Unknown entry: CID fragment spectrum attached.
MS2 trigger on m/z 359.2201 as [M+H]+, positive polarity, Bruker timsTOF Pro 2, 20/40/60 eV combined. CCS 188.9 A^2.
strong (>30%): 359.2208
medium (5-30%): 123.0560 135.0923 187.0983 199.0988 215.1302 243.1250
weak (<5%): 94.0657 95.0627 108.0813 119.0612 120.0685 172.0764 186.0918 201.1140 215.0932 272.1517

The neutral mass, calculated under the [M+H]+ assumption, is 359.2201 - 1.0073 = 358.2128 Da.
A 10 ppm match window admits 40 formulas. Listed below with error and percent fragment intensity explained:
C18H26N6O2 +3.1 ppm, 92%
C18H34N2OS2 +4.4 ppm, 59%
C23H26N4 -8.2 ppm, 60%
Flag: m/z 243.1250 has no C23H26N4-derived formula; C18H26N6O2 gives C13H15N4O+.
Formula C18H26N6O2 matches the most product ion signal (+3.1 ppm, 9 rings plus double bonds).
The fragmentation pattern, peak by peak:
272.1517 C14H18N5O+, loss of C4H9NO
243.1250 C13H15N4O+, loss of C5H12N2O
199.0988 C11H11N4+, loss of C7H16N2O2
187.0983 C10H11N4+, loss of C8H16N2O2
135.0923 C8H11N2+, loss of C10H16N4O2
123.0560 C6H7N2O+, loss of C12H20N4O
119.0612 C7H7N2+, loss of C11H20N4O2
Putative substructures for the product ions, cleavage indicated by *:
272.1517 *Cc1cn(C)nc1C(=O)NCc1c(C2CC2)cnn1C
135.0923 *Cc1c(C2CC2)cnn1C
123.0560 *Cc1cn(C)nc1C(*)=O
119.0612 *c1c(C2CC2)cnn1C
Note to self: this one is Cn1cc(CN2CCC(O)C2)c(C(=O)NCc2c(C3CC3)cnn2C)n1, C18H26N6O2.
